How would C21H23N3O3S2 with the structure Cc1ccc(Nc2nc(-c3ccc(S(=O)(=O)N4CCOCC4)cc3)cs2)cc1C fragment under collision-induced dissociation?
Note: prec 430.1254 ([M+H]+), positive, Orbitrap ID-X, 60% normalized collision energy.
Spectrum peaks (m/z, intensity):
mz <- c(105.070, 177.061, 265.080, 279.095, 280.103, 281.111, 311.085, 312.093, 430.125)
relInt <- c(2, 3, 2, 35, 100, 2, 2, 18, 3)
annotation <- c("C8H9+", "C10H11NS+", "C16H13N2S+", "C17H15N2S+", NA, "C17H17N2S+", NA, NA, "C21H24N3O3S2+")
